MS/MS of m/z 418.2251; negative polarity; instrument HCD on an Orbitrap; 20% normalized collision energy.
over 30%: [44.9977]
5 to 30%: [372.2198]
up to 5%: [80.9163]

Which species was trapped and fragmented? [M+HCOO]-. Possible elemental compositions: C15H28F5N5 (+1.1 ppm), C20H28FN5O (-2.4 ppm), C15H31N7O2S (+2.4 ppm), C12H30ClF2N9 (-3.2 ppm), C20H33F2NOS (+4.8 ppm); 17 CHNOPSFCl formulas within 5 ppm. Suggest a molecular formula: C20H28FN5O. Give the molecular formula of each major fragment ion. 372.2198 C20H27FN5O-. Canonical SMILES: CCCN1CCC(CNC(=O)NCc2ccc(-n3ccnc3C)c(F)c2)C1.
